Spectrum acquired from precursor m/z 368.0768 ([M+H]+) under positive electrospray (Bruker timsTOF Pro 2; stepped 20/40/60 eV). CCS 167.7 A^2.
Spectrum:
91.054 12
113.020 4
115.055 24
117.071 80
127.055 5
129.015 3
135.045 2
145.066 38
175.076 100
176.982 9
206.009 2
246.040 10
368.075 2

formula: C17H15F2NO4S
smiles: O=S(=O)(c1ccc(F)cc1F)N1CCCC1c1ccc2c(c1)OCO2
name: 2-(1,3-dioxaindan-5-yl)-1-(2,4-difluorobenzenesulfonyl)pyrrolidine
